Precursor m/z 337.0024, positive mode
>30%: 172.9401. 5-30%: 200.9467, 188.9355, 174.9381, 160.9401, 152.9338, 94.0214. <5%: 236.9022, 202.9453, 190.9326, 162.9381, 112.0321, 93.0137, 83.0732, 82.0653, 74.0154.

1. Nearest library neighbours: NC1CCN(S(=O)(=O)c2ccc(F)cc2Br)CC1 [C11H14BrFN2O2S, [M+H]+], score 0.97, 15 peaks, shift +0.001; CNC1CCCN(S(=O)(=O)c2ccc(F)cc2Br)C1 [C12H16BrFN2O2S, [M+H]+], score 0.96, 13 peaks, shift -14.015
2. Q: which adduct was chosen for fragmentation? [M+H]+
3. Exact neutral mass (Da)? 335.9943
4. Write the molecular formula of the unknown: C11H14BrFN2O2S
5. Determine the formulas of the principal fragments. 172.9401 C6H3BrF+; 152.9338 C6H2Br+; 94.0214 C6H3F+
6. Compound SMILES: NC1CCCN(S(=O)(=O)c2ccc(F)cc2Br)C1
7. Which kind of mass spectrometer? Bruker timsTOF Pro 2
8. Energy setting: 60 eV
9. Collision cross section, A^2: 162.9
